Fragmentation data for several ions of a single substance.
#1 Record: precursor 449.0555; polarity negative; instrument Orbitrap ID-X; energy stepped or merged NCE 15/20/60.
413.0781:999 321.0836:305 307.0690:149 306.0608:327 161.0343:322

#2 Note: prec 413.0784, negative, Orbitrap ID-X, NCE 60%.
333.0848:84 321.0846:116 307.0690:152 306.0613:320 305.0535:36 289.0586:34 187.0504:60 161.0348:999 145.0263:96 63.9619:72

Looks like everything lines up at 414.0861 from 449.0555 as [M+Cl]-; 414.0857 from 413.0784 as [M-H]- neutral.
Q: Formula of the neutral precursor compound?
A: C18H17F3N2O4S
Q: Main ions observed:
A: from the [M+Cl]- precursor, 413.0781 C18H16F3N2O4S-
Q: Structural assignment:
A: COc1ccc(N2CCCS2(=O)=O)cc1NC(=O)c1cccc(C(F)(F)F)c1
